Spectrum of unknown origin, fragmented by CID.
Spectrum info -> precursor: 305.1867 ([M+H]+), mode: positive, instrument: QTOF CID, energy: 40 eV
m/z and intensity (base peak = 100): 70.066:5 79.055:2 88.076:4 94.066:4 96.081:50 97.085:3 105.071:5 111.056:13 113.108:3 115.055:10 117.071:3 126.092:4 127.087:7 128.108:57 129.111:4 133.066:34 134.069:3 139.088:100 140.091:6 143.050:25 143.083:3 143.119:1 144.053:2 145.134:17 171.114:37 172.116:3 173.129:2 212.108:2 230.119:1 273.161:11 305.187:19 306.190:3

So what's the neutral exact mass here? 304.1787
Peak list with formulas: 171.114 C8H15N2O2+; 145.134 C7H17N2O+; 143.050 C10H7O+; 139.088 C7H11N2O+; 133.066 C9H9O+; 128.108 C7H14NO+; 111.056 C5H7N2O+; 96.081 C6H10N+
Peak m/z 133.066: C9H9O+
Formula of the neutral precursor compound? C17H24N2O3
Moieties: amide, alcohol, methoxy, tertiary amine, benzene ring, pyrrolidine
Proposed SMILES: C(COC)N1CCC(NC(=O)C2(O)Cc3ccccc3C2)C1
